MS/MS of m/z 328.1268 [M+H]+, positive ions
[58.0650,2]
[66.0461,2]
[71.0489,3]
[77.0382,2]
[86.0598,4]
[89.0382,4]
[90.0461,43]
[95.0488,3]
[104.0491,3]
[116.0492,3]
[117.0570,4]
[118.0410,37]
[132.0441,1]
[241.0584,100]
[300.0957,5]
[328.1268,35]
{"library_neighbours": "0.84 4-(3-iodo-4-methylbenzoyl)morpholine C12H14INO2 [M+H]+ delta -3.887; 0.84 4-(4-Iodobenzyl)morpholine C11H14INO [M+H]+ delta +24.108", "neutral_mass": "327.1195", "formula": "C15H16F3N3O2", "neutral_losses": "C2H4 (ethylene) to 300.0957", "rdbe": "8", "smiles": "FC(F)(F)Cc1noc(-c2cccc(CNC3CCOC3)c2)n1", "instrument": "Orbitrap ID-X", "collision_energy": "stepped or merged NCE 20/30/60"}
